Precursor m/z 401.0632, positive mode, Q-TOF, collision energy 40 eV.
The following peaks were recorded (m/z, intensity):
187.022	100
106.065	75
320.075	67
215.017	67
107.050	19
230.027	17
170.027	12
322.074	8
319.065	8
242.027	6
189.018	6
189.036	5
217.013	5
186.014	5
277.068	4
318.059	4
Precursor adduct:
[M+H]+
What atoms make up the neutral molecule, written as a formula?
C19H16N2O4S2
Tentative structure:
NS(=O)(=O)c1ccc(CNC(=O)c2cc3c(s2)-c2ccccc2OC3)cc1
